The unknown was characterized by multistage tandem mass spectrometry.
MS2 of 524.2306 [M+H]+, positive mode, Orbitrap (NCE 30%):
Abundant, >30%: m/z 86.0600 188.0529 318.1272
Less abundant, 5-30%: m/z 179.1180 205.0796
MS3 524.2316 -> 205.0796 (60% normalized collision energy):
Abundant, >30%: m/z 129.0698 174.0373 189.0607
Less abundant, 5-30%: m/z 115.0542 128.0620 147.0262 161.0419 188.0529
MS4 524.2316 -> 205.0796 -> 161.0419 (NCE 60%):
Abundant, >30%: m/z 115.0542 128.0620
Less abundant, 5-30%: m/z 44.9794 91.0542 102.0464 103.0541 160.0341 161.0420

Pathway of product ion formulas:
C27H34N5O4S+ -(C16H21N3O4)-> C11H13N2S+ -(CH4N2)-> C10H9S+
formula	C27H33N5O4S
smiles	O=C(NC(C(=O)N1CC(O)CC1C(=O)NCc1ccc(-c2scnc2C)cc1)C(C)(C)C)C1(C#N)CC1
